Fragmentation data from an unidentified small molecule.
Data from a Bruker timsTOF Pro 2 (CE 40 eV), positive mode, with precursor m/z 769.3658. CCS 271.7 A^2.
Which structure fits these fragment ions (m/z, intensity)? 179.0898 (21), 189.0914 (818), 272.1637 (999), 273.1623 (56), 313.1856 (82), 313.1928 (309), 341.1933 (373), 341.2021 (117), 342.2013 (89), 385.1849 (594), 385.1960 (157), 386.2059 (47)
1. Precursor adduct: [2M+H]+
2. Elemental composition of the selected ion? C40H49N8O8+
3. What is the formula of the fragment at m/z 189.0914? C12H13O2+
4. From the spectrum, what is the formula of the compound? C20H24N4O4
5. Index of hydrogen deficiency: 11
6. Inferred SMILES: O=C(O)c1cn(C2CCCN(C(=O)c3ccc(C4CCOCC4)cc3)C2)nn1
